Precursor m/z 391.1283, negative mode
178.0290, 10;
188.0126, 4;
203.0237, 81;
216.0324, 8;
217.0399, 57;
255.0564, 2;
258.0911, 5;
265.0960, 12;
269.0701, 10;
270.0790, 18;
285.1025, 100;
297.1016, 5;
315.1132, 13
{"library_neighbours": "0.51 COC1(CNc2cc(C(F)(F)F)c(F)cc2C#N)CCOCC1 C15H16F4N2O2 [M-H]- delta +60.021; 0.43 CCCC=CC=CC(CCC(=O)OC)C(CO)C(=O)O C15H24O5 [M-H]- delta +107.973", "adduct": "[M+HCOO]-", "neutral_mass": "346.1304", "formula": "C16H18F4N2O2", "groups": "alcohol, aniline nitrogen, nitrile, benzene ring, pyrrolidine, trifluoromethyl, aryl fluoride", "smiles": "CC1(CO)CN(c2cc(C(F)(F)F)c(F)cc2C#N)CC1(C)CO", "instrument": "Bruker timsTOF Pro 2", "collision_energy": "40 eV", "ccs": "183.9"}
